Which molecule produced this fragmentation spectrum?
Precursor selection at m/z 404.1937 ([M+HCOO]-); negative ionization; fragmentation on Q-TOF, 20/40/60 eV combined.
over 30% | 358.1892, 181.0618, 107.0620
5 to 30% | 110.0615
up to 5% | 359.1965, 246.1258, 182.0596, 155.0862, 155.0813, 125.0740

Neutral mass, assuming [M+HCOO]-: 404.1937 - 44.9982 = 359.1955 Da.
Accurate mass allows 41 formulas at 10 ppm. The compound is C18H25N5O3 (-0.7 ppm, 9 rings plus double bonds).
Fragment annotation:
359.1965 C18H25N5O3-, loss of CHO2
358.1892 C18H24N5O3-, loss of formic acid from the adduct (CH2O2)
155.0813 C7H11N2O2-, loss of C12H15N3O3
110.0615 C6H8NO-, loss of C13H18N4O4
107.0620 C6H7N2-, loss of C13H19N3O5
Likely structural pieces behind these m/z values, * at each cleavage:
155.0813 *NC(=O)NC(*)C1CCOCC1
110.0615 *NC(*)C1CCOCC1
107.0620 *Nc1ccc(C)nc1
Compound: C(C)(C)c1noc(C(NC(=O)Nc2ccc(C)nc2)C2CCOCC2)n1; Formula: C18H25N5O3
